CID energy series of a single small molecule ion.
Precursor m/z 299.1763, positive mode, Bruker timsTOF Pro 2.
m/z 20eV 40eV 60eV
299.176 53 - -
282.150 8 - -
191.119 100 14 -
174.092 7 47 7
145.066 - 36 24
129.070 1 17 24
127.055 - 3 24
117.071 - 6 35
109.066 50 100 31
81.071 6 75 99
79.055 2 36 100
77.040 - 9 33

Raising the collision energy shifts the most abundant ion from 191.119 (C11H15N2O+) to 79.055 (C6H7+).
1. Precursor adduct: [M+H]+
2. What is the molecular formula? C18H22N2O2
3. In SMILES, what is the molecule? NC(=O)C1CN(C(=O)C2C3CCCC32)CC1c1ccccc1
4. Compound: rac-(3R,4S)-1-{bicyclo[3.1.0]hexane-6-carbonyl}-4-phenylpyrrolidine-3-carboxamide
